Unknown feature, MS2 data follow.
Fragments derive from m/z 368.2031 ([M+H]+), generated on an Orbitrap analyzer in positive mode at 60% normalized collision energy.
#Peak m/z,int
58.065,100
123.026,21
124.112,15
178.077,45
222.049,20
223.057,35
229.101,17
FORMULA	C23H29NOS
GROUPS	alcohol; tertiary amine; thioether; benzene ring
SMILES	CN(C)CC1CCCCC1C1(O)c2ccccc2CSc2ccccc21
